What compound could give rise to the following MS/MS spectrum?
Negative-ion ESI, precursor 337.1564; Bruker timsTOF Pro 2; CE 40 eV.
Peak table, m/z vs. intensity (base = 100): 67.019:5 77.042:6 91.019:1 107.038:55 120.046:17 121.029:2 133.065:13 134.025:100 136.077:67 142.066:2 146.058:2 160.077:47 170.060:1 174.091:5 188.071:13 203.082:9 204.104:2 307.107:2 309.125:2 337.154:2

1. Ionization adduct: [M-H]-
2. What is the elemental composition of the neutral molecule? C20H22N2O3
3. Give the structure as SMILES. CCOc1cccc(NC(=O)C2CCN(C(=O)c3ccccc3)C2)c1
